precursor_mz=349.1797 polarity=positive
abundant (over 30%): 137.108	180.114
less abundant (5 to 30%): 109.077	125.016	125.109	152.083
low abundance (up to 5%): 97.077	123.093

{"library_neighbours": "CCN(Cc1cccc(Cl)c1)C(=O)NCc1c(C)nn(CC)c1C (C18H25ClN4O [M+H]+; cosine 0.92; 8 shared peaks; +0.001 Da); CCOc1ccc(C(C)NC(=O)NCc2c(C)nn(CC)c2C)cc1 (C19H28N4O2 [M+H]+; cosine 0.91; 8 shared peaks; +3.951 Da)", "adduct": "[M+H]+", "candidate_formulas": "C15H25F5O3 (+0.1 ppm), C18H25ClN4O (+2.1 ppm), C13H25ClF4N4 (+5.8 ppm); 52 CHNOPSFCl formulas within 10 ppm", "formula": "C18H25ClN4O", "smiles": "CCN(Cc1ccccc1Cl)C(=O)NCc1c(C)nn(CC)c1C", "instrument": "Bruker timsTOF Pro 2", "collision_energy": "40 eV", "ccs": "184.1"}
